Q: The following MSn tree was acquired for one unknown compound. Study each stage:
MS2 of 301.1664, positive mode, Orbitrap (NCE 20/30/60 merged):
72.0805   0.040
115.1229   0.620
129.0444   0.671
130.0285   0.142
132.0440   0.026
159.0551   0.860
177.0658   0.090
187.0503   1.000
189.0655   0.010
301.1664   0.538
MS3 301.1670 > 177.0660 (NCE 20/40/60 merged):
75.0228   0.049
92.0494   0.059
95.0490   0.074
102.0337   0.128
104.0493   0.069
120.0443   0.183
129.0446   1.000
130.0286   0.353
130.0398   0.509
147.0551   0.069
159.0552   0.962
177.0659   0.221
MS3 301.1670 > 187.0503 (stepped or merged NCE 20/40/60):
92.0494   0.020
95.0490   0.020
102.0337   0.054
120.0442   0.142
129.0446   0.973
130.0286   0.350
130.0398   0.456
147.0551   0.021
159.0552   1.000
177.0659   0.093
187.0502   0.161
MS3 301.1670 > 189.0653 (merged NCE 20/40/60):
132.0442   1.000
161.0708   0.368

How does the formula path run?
C16H21N4O2+ -(C6H14N2)-> C10H7N2O2+
C16H21N4O2+ -(C6H12N2)-> C10H9N2O2+
1. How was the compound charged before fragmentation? [M+H]+
2. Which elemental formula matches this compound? C16H20N4O2
3. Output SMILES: CCN1CCN(C(=O)Cn2cnc3ccccc3c2=O)CC1
